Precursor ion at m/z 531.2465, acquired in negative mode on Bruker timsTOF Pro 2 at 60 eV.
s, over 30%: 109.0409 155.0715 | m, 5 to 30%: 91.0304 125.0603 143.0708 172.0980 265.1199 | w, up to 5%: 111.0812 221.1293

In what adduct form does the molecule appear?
[2M-H]-
What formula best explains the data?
C13H18N2O4
Formula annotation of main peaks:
172.0980 C8H14NO3-, 155.0715 C8H11O3-, 109.0409 C5H5N2O-
Which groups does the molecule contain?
carboxylic acid, amide
SMILES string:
O=C(NCC(C(=O)O)C1CCOCC1)c1ccc[nH]1
